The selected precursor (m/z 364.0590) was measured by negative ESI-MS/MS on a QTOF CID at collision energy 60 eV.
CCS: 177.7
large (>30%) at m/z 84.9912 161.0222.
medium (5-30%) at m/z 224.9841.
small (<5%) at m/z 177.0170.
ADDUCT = [M-H]-
FORMULA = C13H14F3N3O4S
SMILES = COCCn1cc(NS(=O)(=O)c2ccc(OC(F)(F)F)cc2)cn1
